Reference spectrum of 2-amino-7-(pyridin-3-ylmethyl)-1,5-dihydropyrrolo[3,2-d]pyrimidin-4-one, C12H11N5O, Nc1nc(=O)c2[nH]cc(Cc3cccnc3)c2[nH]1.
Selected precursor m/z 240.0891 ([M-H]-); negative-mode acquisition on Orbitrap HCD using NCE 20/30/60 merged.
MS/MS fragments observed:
S (above 30% of base peak) at m/z 240.0883 [C12H10N5O-]; 223.0620 [C12H7N4O-].
M (5-30%) at m/z 197.0827 [C11H9N4-]; 105.0328 [C5H3N3-]; 168.0565.
W (below 5%) at m/z 141.0454; 41.0142; 172.0873.
